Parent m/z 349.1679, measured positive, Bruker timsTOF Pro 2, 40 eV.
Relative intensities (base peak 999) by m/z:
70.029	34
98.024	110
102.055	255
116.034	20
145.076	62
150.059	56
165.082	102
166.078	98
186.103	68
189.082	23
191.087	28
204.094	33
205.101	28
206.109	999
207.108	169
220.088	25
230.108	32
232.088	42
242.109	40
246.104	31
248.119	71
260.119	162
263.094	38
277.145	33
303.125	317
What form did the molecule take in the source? [M+H]+. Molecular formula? C17H21FN4O3. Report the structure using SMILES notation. CCOC(=O)NCCC(=O)Nc1ccc(-n2nc(C)cc2C)c(F)c1.
